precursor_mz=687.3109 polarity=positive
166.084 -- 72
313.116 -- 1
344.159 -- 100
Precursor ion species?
[2M+H]+
Determine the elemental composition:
C16H20F3N3O2
SMILES:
CNC(=O)c1cccc(NC(=O)CN2CCCC(C(F)(F)F)C2)c1
Can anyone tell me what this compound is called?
N-methyl-3-{2-[3-(trifluoromethyl)piperidin-1-yl]acetamido}benzamide
Which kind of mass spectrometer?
Bruker timsTOF Pro 2
CE:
stepped 20/40/60 eV
CCS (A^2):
249.5
